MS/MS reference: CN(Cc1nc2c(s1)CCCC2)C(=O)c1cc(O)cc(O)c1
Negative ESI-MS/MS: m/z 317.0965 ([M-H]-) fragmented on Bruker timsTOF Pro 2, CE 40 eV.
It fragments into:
strong (>30%): 138.038 166.052 189.031 204.053 240.053 241.062 254.069 255.077 268.086 283.111
medium (5-30%): 108.022 109.031 205.061 221.018 239.045 241.097
Collision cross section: 185.5
